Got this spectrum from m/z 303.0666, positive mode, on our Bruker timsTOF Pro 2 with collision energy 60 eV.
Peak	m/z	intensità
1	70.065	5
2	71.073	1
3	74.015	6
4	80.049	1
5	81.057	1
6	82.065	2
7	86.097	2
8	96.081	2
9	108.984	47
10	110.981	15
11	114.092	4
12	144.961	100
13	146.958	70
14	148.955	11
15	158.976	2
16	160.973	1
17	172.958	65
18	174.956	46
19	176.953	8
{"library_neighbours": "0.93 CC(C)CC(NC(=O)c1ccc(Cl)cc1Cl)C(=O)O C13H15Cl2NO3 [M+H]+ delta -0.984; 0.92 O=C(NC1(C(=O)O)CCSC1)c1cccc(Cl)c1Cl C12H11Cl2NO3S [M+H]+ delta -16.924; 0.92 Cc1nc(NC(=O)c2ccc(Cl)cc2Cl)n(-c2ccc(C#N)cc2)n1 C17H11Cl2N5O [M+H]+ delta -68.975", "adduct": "[M+H]+", "formula": "C13H16Cl2N2O2", "fragments": "144.961 C6H3Cl2+; 114.092 C6H12NO+; 108.984 C6H2Cl+; 74.015 C6H2+; 70.065 C4H8N+", "name": "2,4-dichloro-N-[(4-methylmorpholin-2-yl)methyl]benzamide", "smiles": "CN1CCOC(CNC(=O)c2ccc(Cl)cc2Cl)C1"}
